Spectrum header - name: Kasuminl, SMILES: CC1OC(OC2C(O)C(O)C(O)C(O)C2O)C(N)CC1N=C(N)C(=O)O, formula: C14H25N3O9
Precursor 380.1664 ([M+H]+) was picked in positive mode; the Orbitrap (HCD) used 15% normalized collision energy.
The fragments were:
data = [(112.0755, 1.00, "C6H10NO+"), (200.1032, 0.49, "C8H14N3O3+"), (156.1131, 0.22, "C7H14N3O+"), (70.0649, 0.07, "C4H8N+"), (59.0602, 0.03, "C2H7N2+"), (45.0446, 0.03, "CH5N2+"), (139.0866, 0.02, "C7H11N2O+")]
